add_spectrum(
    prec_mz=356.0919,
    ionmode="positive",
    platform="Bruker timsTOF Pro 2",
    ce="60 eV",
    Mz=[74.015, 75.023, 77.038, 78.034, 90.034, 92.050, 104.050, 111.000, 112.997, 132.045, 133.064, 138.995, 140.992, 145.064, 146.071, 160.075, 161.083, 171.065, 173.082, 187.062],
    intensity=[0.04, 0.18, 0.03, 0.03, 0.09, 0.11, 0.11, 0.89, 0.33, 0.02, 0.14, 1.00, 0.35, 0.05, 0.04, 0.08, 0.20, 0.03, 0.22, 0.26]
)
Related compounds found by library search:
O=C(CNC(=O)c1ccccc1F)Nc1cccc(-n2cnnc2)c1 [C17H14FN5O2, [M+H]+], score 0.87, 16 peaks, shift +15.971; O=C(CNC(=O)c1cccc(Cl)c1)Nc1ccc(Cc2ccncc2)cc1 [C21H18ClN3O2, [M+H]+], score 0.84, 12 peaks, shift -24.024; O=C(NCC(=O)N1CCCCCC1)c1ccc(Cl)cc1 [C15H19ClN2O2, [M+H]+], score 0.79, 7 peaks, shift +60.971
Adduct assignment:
[M+H]+
Candidate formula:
C17H14ClN5O2
Fragment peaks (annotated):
187.062 C9H7N4O+, 173.082 C9H9N4+, 161.083 C8H9N4+, 138.995 C7H4ClO+, 111.000 C6H4Cl+
Structure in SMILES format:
C(=O)(CNC(=O)c1ccccc1Cl)Nc1cccc(-n2cnnc2)c1
